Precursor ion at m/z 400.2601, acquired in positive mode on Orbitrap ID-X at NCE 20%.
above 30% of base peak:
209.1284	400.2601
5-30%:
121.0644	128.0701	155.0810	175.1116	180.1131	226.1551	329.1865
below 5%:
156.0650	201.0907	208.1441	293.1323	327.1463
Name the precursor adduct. [M+H]+. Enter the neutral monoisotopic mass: 399.2522. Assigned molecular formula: C23H33N3O3. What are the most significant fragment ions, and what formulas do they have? 329.1865 C19H25N2O3+, 226.1551 C11H20N3O2+, 209.1284 C11H17N2O2+, 201.0907 C13H13O2+, 180.1131 C9H14N3O+, 175.1116 C12H15O+, 155.0810 C7H11N2O2+, 121.0644 C8H9O+. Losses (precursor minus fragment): C4H9N (pyrrolidine) to 329.1865. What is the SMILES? C1CCN(C(=O)N2CCCC(C(=O)NC(Cc3cccc(OC)c3)C3CC3)C2)C1.
